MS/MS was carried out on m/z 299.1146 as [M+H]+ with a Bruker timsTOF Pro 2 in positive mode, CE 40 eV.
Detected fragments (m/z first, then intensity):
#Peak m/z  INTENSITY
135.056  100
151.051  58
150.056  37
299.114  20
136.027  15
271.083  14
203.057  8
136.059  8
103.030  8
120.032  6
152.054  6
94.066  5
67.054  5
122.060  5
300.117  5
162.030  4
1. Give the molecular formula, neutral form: C15H14N4O3
2. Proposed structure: COc1ccc(-c2noc(-c3noc4c3CCCC4)n2)cn1
